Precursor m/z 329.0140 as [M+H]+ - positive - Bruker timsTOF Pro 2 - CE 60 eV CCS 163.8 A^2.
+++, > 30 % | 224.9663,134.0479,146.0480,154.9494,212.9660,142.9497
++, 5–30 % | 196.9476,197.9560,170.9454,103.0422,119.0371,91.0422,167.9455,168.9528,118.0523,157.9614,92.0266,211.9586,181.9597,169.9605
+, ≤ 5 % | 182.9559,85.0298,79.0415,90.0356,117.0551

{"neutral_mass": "328.0059", "precursor_ion": "C12H14BrN2O4+", "formula": "C12H13BrN2O4", "smiles": "COC(=O)C(O)CCNc1nc2cc(Br)ccc2o1"}
